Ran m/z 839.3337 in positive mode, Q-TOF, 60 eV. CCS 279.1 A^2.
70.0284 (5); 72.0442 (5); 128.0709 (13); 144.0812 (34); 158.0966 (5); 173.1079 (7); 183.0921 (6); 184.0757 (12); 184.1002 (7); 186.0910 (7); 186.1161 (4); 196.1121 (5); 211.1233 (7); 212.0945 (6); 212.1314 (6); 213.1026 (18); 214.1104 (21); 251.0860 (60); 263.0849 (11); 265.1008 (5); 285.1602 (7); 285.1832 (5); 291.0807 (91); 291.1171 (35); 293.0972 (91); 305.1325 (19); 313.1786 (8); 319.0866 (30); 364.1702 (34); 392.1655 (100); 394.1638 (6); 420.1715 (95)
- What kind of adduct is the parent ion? [2M+H]+
- Determine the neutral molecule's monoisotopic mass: 419.1627
- Formula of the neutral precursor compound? C19H25N5O4S
- Which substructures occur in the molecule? amide, sulfonamide, benzene ring, morpholine
- Structure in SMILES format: Cc1c(C(=O)N2CCOCC2C)nnn1-c1cccc2c1CCN(S(C)(=O)=O)C2
